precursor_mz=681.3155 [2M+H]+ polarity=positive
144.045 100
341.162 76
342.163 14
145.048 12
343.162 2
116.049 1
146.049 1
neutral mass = 340.1535
formula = C18H20N4O3
smiles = CC(C)c1nnc(C2CN(C(=O)c3ccc4cc[nH]c4c3)CCO2)o1
instrument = Bruker timsTOF Pro 2
collision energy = stepped 20/40/60 eV
ccs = 255.1
